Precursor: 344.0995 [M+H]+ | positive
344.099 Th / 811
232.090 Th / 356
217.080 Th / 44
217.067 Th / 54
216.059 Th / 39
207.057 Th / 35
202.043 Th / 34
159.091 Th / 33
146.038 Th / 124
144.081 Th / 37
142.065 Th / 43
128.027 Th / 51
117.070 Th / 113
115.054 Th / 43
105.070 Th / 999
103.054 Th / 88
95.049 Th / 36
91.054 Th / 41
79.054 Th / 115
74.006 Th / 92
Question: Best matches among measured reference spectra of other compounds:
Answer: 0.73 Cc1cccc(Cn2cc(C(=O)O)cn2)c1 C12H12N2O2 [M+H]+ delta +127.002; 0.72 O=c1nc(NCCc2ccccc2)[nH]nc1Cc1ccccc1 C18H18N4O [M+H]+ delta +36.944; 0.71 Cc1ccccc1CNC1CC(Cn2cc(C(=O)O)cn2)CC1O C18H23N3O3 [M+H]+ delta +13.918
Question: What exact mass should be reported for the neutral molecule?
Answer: 343.0925
Question: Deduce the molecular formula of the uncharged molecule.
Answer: C16H17N5S2
Question: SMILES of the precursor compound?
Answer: CSc1nnc(CSc2ncccn2)n1CCc1ccccc1
Question: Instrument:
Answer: Orbitrap ID-X
Question: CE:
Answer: merged NCE 20/30/45/60
